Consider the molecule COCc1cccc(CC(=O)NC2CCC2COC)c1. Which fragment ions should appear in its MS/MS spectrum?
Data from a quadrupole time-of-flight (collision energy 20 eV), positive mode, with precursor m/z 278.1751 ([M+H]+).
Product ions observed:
246.1495 18
216.1386 41
214.1230 12
186.1286 4
169.1014 3
150.0917 8
148.0760 22
135.0805 12
131.0494 2
114.0917 20
105.0703 33
96.0812 4
84.0812 100
82.0653 5
67.0547 7
